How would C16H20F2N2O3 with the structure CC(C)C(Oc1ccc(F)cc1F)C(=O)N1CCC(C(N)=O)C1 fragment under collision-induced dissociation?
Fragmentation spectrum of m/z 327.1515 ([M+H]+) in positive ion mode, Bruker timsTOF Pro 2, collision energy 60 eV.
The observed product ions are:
+++, above 30% of base peak | 98.060 [C5H8NO+] 101.020 [C5H3F2+] 115.087 [C5H11N2O+] 129.015 [C6H3F2O+]
++, 5-30% | 68.050 [C4H6N+] 69.034 [C4H5O+] 70.065 [C4H8N+] 72.045 [C3H6NO+] 86.060 [C4H8NO+] 96.044 [C5H6NO+] 113.021 [C6H3F2+] 143.031 [C7H5F2O+]
